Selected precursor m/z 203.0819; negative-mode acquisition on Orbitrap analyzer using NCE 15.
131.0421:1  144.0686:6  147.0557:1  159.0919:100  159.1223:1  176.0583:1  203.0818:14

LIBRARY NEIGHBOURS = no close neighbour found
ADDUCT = [M-H]-
FORMULA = C11H12N2O2
RDBE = 7
SMILES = CCc1nc2ccccc2n1CC(=O)O
